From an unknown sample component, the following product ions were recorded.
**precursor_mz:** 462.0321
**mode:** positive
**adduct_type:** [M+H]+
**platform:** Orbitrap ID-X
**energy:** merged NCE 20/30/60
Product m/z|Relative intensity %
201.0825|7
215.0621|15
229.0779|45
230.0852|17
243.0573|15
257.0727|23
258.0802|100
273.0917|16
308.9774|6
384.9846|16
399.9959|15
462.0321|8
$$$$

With [M+H]+ as the ion type, we get M = 462.0321 - 1.0073 = 461.0248.
Elemental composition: C16H17FIN3O4, +0.1 ppm, RDBE 9.
Interpretation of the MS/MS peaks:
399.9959 C14H12FIN3O2+, loss of C2H6O2
384.9846 C14H11FIN2O2+, loss of C2H7NO2
258.0802 C14H11FN2O2+, loss of C2H7INO2
257.0727 C14H10FN2O2+, loss of C2H8INO2
230.0852 C13H11FN2O+, loss of C3H7INO3
229.0779 C13H10FN2O+, loss of C3H8INO3
201.0825 C12H10FN2+, loss of C4H8INO4
Portions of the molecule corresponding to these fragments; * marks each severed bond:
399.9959 *NC(=O)c1cc(C)c(=O)n(C)c1Nc1ccc(I)cc1F
384.9846 *C(=O)c1cc(C)c(=O)n(C)c1Nc1ccc(I)cc1F
258.0802 *C(=O)c1cc(C)c(=O)n(C)c1Nc1ccc(*)cc1F
257.0727 *C(=O)c1cc(C)c(=O)n(C)c1Nc1ccc(*)cc1F
Structure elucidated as Cc1cc(C(=O)NOCCO)c(Nc2ccc(I)cc2F)n(C)c1=O; its formula is C16H17FIN3O4.
